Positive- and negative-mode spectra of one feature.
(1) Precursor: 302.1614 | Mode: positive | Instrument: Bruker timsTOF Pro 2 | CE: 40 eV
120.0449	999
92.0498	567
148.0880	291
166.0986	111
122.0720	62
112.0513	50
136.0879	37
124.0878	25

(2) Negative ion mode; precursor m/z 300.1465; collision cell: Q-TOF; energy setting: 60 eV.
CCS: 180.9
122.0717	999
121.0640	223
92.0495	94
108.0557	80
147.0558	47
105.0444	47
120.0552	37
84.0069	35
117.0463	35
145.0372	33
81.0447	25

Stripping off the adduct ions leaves 301.1541 from 302.1614 as [M+H]+; 301.1538 from 300.1465 as [M-H]-.
1. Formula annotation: C15H19N5O2
2. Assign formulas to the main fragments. from the [M+H]+ precursor, 166.0986 C8H12N3O+, 148.0880 C8H10N3+, 122.0720 C6H8N3+, 120.0449 C7H6NO+, 92.0498 C6H6N+
3. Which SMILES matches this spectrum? Cc1n[nH]c(C2CCC(CNC(=O)c3cnccc3C)O2)n1
